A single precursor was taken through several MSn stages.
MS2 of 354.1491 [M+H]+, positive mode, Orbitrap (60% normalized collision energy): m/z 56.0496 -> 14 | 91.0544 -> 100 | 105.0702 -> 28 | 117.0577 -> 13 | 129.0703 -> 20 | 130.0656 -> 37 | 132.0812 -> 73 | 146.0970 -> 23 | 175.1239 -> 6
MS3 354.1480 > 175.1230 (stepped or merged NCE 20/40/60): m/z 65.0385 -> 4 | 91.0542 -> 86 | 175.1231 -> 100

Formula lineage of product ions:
C16H24N3O4S+ -(C5H9NO4S)-> C11H15N2+
Predicted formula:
C16H23N3O4S
Tentative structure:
C(c1ccccc1)C1C(=O)NCCCN1S(=O)(=O)N1CCOCC1
